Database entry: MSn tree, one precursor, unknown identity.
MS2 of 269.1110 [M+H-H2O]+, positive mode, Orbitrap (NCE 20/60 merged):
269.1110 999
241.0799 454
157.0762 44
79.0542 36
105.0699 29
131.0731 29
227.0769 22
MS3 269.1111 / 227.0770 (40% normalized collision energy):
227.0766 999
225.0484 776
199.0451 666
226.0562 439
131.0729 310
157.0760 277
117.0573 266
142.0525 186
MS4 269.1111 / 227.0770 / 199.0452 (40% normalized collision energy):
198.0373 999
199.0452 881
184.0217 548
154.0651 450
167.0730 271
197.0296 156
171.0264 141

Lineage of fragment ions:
C16H17N2S+, minus C2H4N gives C14H13NS+, minus C2H4 gives C12H9NS+
- What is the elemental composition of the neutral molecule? C16H18N2OS
- 2D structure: c1cc(C(=O)Cn2c3c(sc2=N)CCCC3)ccc1C
- Name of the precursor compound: pifithrin
